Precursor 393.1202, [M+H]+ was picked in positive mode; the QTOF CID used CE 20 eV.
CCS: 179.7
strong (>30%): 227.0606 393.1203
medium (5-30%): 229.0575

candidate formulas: C12H18ClFN8O4 (+1.4 ppm), C18H18F2N4O2S (+2.7 ppm), C12H21ClN8O3S (-4.2 ppm), C14H22Cl2F4N4 (-7.2 ppm); 168 CHNOPSFCl formulas within 10 ppm
formula: C18H18F2N4O2S
precursor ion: C18H19F2N4O2S+
smiles: Cc1nn(C)c2ncc(S(=O)(=O)NC3(c4ccc(F)cc4F)CCC3)cc12
